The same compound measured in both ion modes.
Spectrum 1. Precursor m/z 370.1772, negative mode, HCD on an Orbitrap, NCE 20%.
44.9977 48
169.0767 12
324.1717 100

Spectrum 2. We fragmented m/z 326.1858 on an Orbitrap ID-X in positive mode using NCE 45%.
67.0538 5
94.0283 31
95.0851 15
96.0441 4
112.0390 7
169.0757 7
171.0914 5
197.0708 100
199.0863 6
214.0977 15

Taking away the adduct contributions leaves 325.1790 from 370.1772 as [M+HCOO]-, 325.1785 from 326.1858 as [M+H]+.
- Formula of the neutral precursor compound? C19H23N3O2
- Fragment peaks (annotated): from the [M+H]+ precursor, 214.0977 C12H12N3O+, 199.0863 C12H11N2O+, 197.0708 C12H9N2O+, 169.0757 C11H9N2+, 95.0851 C7H11+
- Canonical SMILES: Cc1nc(-c2ccccc2)ncc1C(=O)NC1CCC(CO)CC1
